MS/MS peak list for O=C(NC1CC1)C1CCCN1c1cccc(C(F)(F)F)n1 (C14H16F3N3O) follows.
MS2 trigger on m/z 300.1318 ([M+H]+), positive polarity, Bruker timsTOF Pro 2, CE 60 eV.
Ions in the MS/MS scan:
> [126.0158,19]
> [128.0315,8]
> [146.0221,100]
> [148.0561,5]
> [155.0602,7]
> [167.0424,5]
> [173.0329,8]
> [175.0667,9]
> [180.0503,7]
> [187.0482,4]
> [193.0576,7]
> [194.0649,7]
> [195.0736,17]
> [200.0553,6]
> [213.0637,4]
> [215.0791,28]
